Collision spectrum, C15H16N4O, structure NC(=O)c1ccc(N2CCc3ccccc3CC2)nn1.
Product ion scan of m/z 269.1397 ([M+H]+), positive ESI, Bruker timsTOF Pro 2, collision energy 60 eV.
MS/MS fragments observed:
79.0293 19 C4H3N2+
91.0545 100 C7H7+
115.0546 50 C9H7+
116.0621 35 C9H8+
127.0542 10 C10H7+
128.0622 24 C10H8+
129.0688 13 C10H9+
180.0809 13
CCS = 160.3
